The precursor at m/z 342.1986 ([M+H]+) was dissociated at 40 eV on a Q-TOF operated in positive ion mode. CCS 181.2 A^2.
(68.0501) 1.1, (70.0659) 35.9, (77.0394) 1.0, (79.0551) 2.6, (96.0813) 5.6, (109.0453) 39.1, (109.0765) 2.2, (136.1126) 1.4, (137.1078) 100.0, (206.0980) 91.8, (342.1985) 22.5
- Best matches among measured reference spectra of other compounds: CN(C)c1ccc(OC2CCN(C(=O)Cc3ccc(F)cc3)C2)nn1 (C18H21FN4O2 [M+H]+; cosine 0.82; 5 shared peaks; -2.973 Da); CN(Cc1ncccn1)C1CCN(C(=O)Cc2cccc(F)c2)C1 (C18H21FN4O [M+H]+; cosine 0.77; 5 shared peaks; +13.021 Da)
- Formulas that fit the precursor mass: C12H31N5O2S2 (-1.7 ppm), C20H24FN3O (+2.9 ppm), C16H33Cl2NO2 (+7.3 ppm); 30 CHNOPSFCl formulas within 10 ppm
- Give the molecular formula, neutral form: C20H24FN3O
- Assign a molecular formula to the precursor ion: C20H25FN3O+
- What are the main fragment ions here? 206.0980 C12H13FNO+; 137.1078 C8H13N2+; 109.0453 C7H6F+
- Marker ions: 109.0453 = fluorobenzyl; 70.0659 = pyrrolinium (proline/pyrrolidine immonium)
- Substructure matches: amide, benzene ring, pyrrolidine, imidazole, aryl fluoride
- Predicted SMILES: Cc1nc2c(n1C1CCN(C(=O)Cc3ccc(F)cc3)C1)CCCC2
- Exam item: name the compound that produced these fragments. 2-(4-fluorophenyl)-1-[3-(2-methyl-4,5,6,7-tetrahydro-1H-1,3-benzodiazol-1-yl)pyrrolidin-1-yl]ethan-1-one
